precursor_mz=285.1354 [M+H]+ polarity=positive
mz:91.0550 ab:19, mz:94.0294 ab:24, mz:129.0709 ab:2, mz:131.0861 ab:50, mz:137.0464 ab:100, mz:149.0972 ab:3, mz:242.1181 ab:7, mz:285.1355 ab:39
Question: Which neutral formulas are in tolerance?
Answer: C15H16N4O2 (+2.8 ppm), C9H18F2N4O4 (-5.2 ppm), C11H22ClFN2O3 (-7.7 ppm), C12H20N4O2S (-9.1 ppm), C10H14F2N8 (-9.9 ppm); 26 CHNOPSFCl formulas within 10 ppm
Question: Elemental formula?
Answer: C15H16N4O2
Question: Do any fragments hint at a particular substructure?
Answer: 91.0550 = benzyl/tropylium
Question: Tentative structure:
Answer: OC(CCc1ccccc1)Cn1nnc(-c2ccco2)n1
Question: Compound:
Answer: 1-[5-(furan-2-yl)-2H-1,2,3,4-tetrazol-2-yl]-4-phenylbutan-2-ol
Question: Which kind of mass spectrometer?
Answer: Bruker timsTOF Pro 2
Question: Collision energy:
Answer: 20 eV
Question: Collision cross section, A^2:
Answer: 164.6
